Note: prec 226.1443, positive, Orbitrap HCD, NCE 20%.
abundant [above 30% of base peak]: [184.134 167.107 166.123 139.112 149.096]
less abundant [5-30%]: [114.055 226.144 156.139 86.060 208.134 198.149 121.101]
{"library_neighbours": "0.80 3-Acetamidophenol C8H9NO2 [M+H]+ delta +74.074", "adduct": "[M+H-H2O]+", "neutral_mass": "243.1471", "formula": "C12H21NO4", "fragments": "184.134 C10H18NO2+; 167.107 C10H15O2+; 166.123 C10H16NO+; 149.096 C10H13O+; 139.112 C9H15O+", "class": "Lipids and lipid-like molecules > Fatty Acyls > Fatty acids and conjugates", "smiles": "C(C)(=O)NC(C)C(=O)CCCCC(C)C(=O)O", "name": "8-acetamido-2-methyl-7-oxononanoic acid"}
